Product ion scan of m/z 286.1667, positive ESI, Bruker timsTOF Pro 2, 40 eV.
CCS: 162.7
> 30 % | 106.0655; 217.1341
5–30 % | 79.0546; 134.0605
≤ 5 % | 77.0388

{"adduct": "[M+H]+", "neutral_mass": "285.1590", "precursor_ion": "C15H20N5O+", "fragments": "217.1341 C13H17N2O+; 134.0605 C8H8NO+; 106.0655 C7H8N+; 77.0388 C6H5+", "formula": "C15H19N5O", "rdbe": "9", "groups": "amide; pyridine; pyrrolidine", "smiles": "CCc1ccnc(C(=O)N2CCCC2Cn2ccnn2)c1"}
